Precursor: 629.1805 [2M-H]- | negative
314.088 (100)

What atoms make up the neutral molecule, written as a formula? C14H18FNO4S
Precursor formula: C28H35F2N2O8S2-
Instrument: Bruker timsTOF Pro 2
Collision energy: 20 eV
Collision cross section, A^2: 236.0
